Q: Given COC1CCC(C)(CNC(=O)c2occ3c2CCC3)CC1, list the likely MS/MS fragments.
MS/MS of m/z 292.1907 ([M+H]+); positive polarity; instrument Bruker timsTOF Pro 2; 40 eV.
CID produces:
109.102 (52) 135.045 (999) 152.072 (131)
CCS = 170.6
